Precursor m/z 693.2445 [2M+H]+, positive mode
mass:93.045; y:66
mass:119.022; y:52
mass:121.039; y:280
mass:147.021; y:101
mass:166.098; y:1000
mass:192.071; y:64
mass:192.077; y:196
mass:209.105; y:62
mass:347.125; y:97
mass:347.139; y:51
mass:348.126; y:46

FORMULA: C17H19ClN4O2
FRAGMENTS: 192.077 C9H10N3O2+, 166.098 C8H12N3O+, 121.039 C6H5N2O+, 119.022 C6H3N2O+, 93.045 C5H5N2+
SMILES: CC(NC(=O)Nc1ccnc(C(=O)N(C)C)c1)c1ccc(Cl)cc1
NAME: 4-({[1-(4-chlorophenyl)ethyl]carbamoyl}amino)-N,N-dimethylpyridine-2-carboxamide
INSTRUMENT: Bruker timsTOF Pro 2
COLLISION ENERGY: 60 eV
CCS: 254.7
